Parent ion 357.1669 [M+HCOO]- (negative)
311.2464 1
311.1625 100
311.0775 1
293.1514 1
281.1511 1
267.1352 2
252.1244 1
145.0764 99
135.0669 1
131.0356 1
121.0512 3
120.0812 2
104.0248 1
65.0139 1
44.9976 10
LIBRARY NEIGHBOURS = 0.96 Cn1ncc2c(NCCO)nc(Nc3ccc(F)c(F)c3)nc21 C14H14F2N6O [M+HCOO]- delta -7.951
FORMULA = C16H20N6O
SMILES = Cc1cc(C)cc(Nc2nc(NCCO)c3cnn(C)c3n2)c1
INSTRUMENT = Orbitrap ID-X
COLLISION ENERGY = stepped or merged NCE 15/20/60
